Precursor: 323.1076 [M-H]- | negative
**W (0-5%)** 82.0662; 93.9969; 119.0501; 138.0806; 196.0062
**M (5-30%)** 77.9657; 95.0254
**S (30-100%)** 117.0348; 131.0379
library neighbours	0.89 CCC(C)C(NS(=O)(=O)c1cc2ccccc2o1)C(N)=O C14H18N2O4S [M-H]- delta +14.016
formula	C15H20N2O4S
fragments	117.0348 C8H5O-, 77.9657 NO2S-
smiles	CNC(=O)C(CC(C)C)NS(=O)(=O)c1cc2ccccc2o1
name	2-(1-benzofuran-2-sulfonamido)-N,4-dimethylpentanamide
instrument	Bruker timsTOF Pro 2
collision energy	60 eV
ccs	174.3
